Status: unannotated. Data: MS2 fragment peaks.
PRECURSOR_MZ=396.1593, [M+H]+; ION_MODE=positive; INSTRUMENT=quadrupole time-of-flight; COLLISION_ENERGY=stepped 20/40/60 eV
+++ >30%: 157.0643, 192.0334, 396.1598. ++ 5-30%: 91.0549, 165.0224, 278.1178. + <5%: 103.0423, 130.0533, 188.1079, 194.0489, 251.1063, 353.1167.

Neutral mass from [M+H]+: 396.1593 - 1.0073 = 395.1520 Da.
Taking C21H22ClN5O from the 116 candidates at 10 ppm (+1.9 ppm error, RDBE 13).
The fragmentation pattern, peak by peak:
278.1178 C13H17ClN5+, loss of C8H6O
192.0334 C9H7ClN3+, loss of C12H16N2O
157.0643 C11H9O+, loss of C10H14ClN5
91.0549 C7H7+, loss of C14H16ClN5O; benzyl/tropylium
Possible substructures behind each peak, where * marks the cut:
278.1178 *N1CCN(Cc2ccc(Cl)cc2-n2cncn2)CC1
192.0334 *Cc1ccc(Cl)cc1-n1cncn1
91.0549 *Cc1ccccc1
The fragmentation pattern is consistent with O=C(Cc1ccccc1)N1CCN(Cc2ccc(Cl)cc2-n2cncn2)CC1, formula C21H22ClN5O.
